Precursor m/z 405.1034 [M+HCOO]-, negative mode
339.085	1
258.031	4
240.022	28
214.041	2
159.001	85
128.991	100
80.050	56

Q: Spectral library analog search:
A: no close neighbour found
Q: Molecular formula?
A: C16H19ClF2N2O3
Q: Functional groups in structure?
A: alcohol; urea; benzene ring; pyrrolidine; aryl fluoride; aryl chloride
Q: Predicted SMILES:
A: O=C(NC1CCOC1c1ccc(Cl)c(F)c1)N1CCC(F)(CO)C1
Q: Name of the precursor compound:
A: rac-N-[(2R,3S)-2-(4-chloro-3-fluorophenyl)oxolan-3-yl]-3-fluoro-3-(hydroxymethyl)pyrrolidine-1-carboxamide
Q: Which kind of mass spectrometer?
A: Bruker timsTOF Pro 2
Q: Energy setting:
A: 40 eV
Q: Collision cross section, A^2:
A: 190.0
